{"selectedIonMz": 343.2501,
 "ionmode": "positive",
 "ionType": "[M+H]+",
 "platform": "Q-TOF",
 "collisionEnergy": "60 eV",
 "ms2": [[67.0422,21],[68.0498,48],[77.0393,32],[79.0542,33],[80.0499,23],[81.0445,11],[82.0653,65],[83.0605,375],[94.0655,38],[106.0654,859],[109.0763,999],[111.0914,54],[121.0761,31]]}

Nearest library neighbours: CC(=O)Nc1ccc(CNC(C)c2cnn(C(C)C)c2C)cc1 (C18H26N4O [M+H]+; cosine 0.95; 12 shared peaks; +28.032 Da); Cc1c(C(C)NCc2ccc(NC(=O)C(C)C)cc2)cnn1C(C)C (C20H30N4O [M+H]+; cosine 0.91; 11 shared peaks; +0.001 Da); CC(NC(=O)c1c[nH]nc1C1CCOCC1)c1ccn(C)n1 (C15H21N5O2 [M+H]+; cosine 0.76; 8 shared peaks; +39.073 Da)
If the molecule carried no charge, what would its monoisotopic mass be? 342.2420
Provide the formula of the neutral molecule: C20H30N4O
Annotated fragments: 111.0914 C6H11N2+, 109.0763 C6H9N2+, 106.0654 C7H8N+, 83.0605 C4H7N2+, 68.0498 C4H6N+
Known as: N-{4-[({1-[5-methyl-1-(propan-2-yl)-1H-pyrazol-4-yl]ethyl}amino)methyl]phenyl}butanamide
Deduced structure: CCCC(=O)Nc1ccc(CNC(C)c2cnn(C(C)C)c2C)cc1
